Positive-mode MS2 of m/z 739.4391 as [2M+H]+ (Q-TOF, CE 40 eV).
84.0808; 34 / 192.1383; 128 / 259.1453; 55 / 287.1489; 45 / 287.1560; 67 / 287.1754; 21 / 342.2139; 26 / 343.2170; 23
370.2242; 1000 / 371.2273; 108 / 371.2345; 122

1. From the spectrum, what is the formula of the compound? C20H27N5O2
2. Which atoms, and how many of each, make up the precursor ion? C40H55N10O4+
3. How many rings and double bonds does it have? 10
4. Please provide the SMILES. COc1ccccc1CC1CCCN1C(=O)c1cn(C2CCNCC2)nn1
